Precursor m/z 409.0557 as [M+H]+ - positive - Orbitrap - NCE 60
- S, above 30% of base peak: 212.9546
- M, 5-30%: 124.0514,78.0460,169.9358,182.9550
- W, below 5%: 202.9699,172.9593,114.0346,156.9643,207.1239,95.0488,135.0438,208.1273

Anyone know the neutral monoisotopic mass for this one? 408.0485. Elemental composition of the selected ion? C18H19BrFN2O3+. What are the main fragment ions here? 212.9546 C8H6BrO2+, 172.9593 C6H6BrO+, 169.9358 C6H3BrO+, 78.0460 C6H6+. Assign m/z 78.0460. C6H6+. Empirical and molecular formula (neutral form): C18H18BrFN2O3. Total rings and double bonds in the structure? 10. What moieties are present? amide, methoxy, benzene ring, pyridine, pyrrolidine, aryl fluoride, aryl bromide. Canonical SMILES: COc1ccc(Br)c(C(=O)N2CCC(COc3ccc(F)cn3)C2)c1.
